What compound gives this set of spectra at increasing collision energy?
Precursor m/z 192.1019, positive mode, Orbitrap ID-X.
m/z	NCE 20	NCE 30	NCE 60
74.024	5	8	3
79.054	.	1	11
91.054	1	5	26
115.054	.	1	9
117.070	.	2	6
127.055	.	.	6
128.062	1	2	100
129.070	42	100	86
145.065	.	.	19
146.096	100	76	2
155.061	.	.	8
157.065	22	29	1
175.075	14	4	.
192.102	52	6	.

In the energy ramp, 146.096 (C10H12N+) starts as the base peak and 128.062 (C10H8+) ends as it.
ADDUCT: [M+H]+
FORMULA: C11H13NO2
SMILES: O=C(O)C1CCC(c2ccccc2)N1
NAME: (2R,5R)-5-Phenylpyrrolidine-2-carboxylic acid
